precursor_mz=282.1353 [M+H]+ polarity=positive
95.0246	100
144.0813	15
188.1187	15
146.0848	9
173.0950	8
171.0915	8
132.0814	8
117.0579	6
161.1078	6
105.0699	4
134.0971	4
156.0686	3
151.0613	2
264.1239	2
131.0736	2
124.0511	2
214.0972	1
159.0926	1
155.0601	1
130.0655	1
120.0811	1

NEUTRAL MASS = 281.1277
CANDIDATE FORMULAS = C7H17ClFN9 (+0.3 ppm), C15H15N5O (+1.3 ppm), C15H23NS2 (+3.0 ppm), C14H20ClN3O (-5.2 ppm), C11H21ClFN3O2 (-9.3 ppm); 18 CHNOPSFCl formulas within 10 ppm
FORMULA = C15H15N5O
PRECURSOR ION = C15H16N5O+
SMILES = Cc1ccc(-n2cc(NC(=O)c3cc[nH]n3)cn2)c(C)c1
INSTRUMENT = Bruker timsTOF Pro 2
COLLISION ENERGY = 40 eV
CCS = 169.8
